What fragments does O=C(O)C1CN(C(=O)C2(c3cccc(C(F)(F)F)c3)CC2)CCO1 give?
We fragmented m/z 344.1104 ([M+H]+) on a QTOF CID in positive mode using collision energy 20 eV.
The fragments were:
over 30%:
185.058 [C10H8F3+] / 213.053 [C11H8F3O+] / 344.111 [C16H17F3NO4+]
5 to 30%:
86.060 [C4H8NO+] / 298.105 [C15H15F3NO2+]
up to 5%:
316.116 [C15H17F3NO3+]
